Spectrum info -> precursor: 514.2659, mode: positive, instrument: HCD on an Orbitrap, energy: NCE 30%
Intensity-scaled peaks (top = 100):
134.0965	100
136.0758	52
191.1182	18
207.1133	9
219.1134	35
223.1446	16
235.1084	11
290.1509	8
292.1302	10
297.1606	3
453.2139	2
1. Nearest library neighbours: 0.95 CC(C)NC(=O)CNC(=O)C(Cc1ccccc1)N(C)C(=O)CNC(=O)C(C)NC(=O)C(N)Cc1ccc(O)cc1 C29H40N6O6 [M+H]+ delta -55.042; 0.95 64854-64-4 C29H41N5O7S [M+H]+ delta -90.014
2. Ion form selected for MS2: [M+H]+
3. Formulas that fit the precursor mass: C24H37F2N5O3S (+0.2 ppm), C26H35N5O6 (-0.2 ppm), C27H39N5OS2 (-1.9 ppm), C18H40Cl2F3N7O2 (+2.6 ppm), C22H37ClFN9S (+4.1 ppm); 98 CHNOPSFCl formulas within 5 ppm
4. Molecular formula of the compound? C26H35N5O6
5. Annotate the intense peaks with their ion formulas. 292.1302 C14H18N3O4+, 235.1084 C12H15N2O3+, 223.1446 C12H19N2O2+, 219.1134 C12H15N2O2+, 207.1133 C11H15N2O2+, 191.1182 C11H15N2O+, 136.0758 C8H10NO+, 134.0965 C9H12N+
6. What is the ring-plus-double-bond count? 12
7. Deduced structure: CC(NC(=O)C(N)Cc1ccc(O)cc1)C(=O)NCC(=O)N(C)C(Cc1ccccc1)C(=O)NCCO
8. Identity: DAMGO
